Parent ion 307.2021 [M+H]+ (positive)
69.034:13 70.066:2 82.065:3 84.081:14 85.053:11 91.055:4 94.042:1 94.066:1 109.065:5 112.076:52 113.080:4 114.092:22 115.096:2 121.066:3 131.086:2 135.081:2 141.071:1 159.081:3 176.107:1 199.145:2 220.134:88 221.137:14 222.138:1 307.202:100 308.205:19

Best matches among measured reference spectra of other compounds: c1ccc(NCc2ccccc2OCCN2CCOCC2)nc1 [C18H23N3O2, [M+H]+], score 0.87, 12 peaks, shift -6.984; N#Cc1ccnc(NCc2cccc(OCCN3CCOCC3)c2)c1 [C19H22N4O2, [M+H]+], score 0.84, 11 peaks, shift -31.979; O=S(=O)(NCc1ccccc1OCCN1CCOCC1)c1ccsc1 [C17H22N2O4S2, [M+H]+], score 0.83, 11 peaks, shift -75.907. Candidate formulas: C17H26N2O3 (+1.6 ppm), C12H27ClN6O (+4.4 ppm), C15H23FN6 (-6.5 ppm), C14H30N2O3S (-9.4 ppm); 14 CHNOPSFCl formulas within 10 ppm. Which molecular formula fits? C17H26N2O3. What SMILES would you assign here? C(=O)(CCCOc1ccccc1C)NCCN1CCOCC1. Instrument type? Bruker timsTOF Pro 2. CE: 20/40/60 eV combined. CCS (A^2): 167.8.
